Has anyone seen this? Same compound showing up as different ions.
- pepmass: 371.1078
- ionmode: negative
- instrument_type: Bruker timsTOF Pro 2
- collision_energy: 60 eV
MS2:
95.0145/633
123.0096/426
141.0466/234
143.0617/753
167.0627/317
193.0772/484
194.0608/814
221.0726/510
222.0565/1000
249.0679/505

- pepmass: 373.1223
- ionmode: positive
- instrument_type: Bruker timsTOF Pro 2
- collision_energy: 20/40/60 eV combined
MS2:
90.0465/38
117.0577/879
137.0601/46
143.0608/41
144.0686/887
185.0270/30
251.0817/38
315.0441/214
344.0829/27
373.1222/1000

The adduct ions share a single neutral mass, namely 372.1151 from 371.1078 as [M-H]-, 372.1150 from 373.1223 as [M+H]+.
Question: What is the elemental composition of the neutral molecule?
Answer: C19H20N2O4S
Question: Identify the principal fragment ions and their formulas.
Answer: from the [M+H]+ precursor, 315.0441 C15H11N2O4S+; 144.0686 C9H8N2+; 143.0608 C9H7N2+; 137.0601 C8H9O2+; 90.0465 C7H6+
Question: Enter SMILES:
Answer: c12ccccc1ncc(NS(=O)(=O)c1cc(OCC)ccc1OCC)c2
Question: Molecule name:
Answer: 2,5-diethoxy-N-(quinolin-3-yl)benzene-1-sulfonamide
